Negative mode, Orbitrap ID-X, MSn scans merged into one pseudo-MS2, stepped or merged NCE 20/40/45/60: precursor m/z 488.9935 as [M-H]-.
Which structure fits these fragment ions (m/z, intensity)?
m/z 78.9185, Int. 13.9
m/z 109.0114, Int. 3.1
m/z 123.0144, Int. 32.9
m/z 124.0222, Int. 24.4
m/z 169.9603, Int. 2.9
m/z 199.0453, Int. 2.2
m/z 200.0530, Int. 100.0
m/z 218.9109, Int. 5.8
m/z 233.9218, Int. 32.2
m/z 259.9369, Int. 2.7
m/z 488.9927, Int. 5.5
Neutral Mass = 490.0020
Diagnostic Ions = 78.9185 = bromide
Formula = C21H19BrN2O3S2
Rdbe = 13
Smiles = CC(NS(=O)(=O)c1ccc(Br)cc1)C(=O)Nc1ccccc1Sc1ccccc1
